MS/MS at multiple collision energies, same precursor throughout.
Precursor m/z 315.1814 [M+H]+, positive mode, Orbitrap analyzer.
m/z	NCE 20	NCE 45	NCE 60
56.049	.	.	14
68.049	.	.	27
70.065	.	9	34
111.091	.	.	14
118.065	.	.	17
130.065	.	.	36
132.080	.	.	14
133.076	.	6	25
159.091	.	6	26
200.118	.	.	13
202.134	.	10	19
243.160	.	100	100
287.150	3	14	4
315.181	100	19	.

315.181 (C17H23N4O2+) is most intense at low collision energy but is overtaken by 243.160 (C14H19N4+) at high collision energy.
Elemental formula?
C17H22N4O2
What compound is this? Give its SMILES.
CCOC(=O)N1CCN(c2cc(C)nn2-c2ccccc2)CC1
